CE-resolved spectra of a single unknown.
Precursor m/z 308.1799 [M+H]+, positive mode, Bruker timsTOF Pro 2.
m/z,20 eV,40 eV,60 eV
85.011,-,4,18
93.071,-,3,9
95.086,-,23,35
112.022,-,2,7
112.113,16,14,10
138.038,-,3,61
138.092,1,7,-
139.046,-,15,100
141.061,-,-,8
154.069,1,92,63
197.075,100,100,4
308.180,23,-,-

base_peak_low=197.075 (C9H13N2OS+); base_peak_high=139.046 (C7H9NS+)
1. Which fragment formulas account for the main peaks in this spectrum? 197.075 C9H13N2OS+, 154.069 C8H12NS+, 139.046 C7H9NS+, 138.038 C7H8NS+, 112.113 C7H14N+, 95.086 C7H11+
2. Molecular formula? C16H25N3OS
3. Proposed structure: CC(C)c1nc(CCNC(=O)N2CC3CCCC3C2)cs1
